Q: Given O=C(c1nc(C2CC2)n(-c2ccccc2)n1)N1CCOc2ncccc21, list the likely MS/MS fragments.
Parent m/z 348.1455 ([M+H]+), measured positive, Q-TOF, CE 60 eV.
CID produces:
    77.0399  37 "C6H5+"
    89.0399  13
    90.0353  24 "C6H4N+"
    93.0460  3 "C5H5N2+"
    115.0553  2
    117.0456  100 "C7H5N2+"
    121.0402  3 "C6H5N2O+"
    137.0238  2
    145.0404  4 "C8H5N2O+"
    212.0830  17 "C12H10N3O+"
